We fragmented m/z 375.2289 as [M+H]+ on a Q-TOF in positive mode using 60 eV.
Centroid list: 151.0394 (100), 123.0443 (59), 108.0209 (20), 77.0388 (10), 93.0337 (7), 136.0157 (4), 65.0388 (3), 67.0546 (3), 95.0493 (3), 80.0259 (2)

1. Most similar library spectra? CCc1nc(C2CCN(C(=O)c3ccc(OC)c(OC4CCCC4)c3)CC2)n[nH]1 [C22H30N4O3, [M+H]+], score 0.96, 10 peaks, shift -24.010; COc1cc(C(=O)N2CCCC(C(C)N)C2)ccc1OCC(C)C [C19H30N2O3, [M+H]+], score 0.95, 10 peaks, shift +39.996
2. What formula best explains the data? C21H30N2O4
3. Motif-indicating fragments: 77.0388 = phenyl
4. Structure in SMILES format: COc1cc(C(=O)N2CCCN(C(=O)C3CC3)CC2)ccc1OCC(C)C
